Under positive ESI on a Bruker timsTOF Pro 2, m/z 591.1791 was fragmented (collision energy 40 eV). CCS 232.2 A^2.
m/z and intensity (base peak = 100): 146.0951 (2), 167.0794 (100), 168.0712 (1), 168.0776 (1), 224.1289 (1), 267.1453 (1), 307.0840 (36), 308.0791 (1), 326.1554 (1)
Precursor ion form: [2M+Na]+
Neutral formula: C11H16N4O3S
Major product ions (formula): 167.0794 C6H12N2NaO2+
Groups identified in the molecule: amide, urea, morpholine, thiazole
Annotation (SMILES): CNC(=O)C1CN(C(=O)Nc2nc(C)cs2)CCO1
